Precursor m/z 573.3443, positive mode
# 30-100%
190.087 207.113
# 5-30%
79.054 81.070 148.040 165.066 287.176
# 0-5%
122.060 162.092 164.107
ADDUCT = [2M+H]+
NEUTRAL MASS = 286.1681
FORMULA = C17H22N2O2
GROUPS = amide; benzene ring
SMILES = CCCNC(=O)c1cccc(C(=O)NC2CC=CCC2)c1
INSTRUMENT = Bruker timsTOF Pro 2
COLLISION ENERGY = 60 eV
CCS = 248.9
